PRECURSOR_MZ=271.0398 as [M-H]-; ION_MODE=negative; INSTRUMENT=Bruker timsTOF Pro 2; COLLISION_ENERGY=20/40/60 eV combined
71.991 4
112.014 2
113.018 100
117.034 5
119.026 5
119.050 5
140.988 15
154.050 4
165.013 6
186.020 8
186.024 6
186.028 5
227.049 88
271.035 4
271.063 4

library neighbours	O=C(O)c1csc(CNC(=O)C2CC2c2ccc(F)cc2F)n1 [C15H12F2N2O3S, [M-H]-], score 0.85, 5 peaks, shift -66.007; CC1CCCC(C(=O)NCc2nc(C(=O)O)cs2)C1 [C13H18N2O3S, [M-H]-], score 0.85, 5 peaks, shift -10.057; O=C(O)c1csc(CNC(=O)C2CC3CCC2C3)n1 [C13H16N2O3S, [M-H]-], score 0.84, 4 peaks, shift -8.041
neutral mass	272.0467
formula	C10H12N2O5S
rdbe	6
smiles	c1(C(=O)O)csc(CNC(=O)C2COCCO2)n1
